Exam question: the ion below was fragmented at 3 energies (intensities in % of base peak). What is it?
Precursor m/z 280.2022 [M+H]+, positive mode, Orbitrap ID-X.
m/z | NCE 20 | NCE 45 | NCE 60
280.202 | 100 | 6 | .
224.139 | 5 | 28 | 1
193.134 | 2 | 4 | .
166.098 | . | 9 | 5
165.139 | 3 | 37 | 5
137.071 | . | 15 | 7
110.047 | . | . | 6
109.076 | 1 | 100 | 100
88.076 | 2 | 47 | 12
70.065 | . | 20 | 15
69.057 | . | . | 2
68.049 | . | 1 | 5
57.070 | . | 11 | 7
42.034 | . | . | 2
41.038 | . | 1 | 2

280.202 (C15H26N3O2+) dominates at low energy and 109.076 (C6H9N2+) at high energy.
For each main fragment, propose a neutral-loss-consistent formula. 224.139 C11H18N3O2+, 165.139 C10H17N2+, 137.071 C7H9N2O+, 109.076 C6H9N2+, 88.076 C4H10NO+, 70.065 C4H8N+, 57.070 C4H9+
Suggest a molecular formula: C15H25N3O2
Give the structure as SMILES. Cc1nn(CC(C)C)c(C)c1CC(=O)N1CC(C)(O)C1
